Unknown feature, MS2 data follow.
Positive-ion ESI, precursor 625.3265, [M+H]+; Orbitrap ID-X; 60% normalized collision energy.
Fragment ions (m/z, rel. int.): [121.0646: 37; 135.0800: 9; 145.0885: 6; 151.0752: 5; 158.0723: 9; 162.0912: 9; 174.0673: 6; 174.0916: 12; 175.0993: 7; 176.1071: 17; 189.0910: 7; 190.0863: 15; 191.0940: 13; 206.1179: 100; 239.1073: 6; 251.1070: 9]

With [M+H]+ as the ion type, we get M = 625.3265 - 1.0073 = 624.3192.
With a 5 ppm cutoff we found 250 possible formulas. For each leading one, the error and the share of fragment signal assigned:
C30H48N4O8S -0.1 ppm, 100%
C33H45ClN6O4 +0.2 ppm, 100%
C38H44N2O6 -1.1 ppm, 100%
Equal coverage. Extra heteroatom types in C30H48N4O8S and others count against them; C38H44N2O6 stands (-1.1 ppm, RDBE 18).
Breaking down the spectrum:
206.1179 C12H16NO2+, loss of C26H29NO4
191.0940 C11H13NO2+, loss of C27H32NO4
190.0863 C11H12NO2+, loss of C27H33NO4
176.1071 C11H14NO+, loss of C27H31NO5
121.0646 C8H9O+, loss of C30H36N2O5; methoxybenzyl
Substructure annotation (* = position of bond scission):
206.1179 *C1c2cc(OC)c(OC)cc2CCN1C
121.0646 *Cc1ccc(OC)cc1
Assigned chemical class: Isoquinolines and derivatives / Benzylisoquinolines
Organism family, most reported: Nelumbonaceae
Conclusion: Neferine, C38H44N2O6, COc1ccc(CC2c3cc(Oc4cc(CC5c6cc(OC)c(OC)cc6CCN5C)ccc4O)c(OC)cc3CCN2C)cc1.
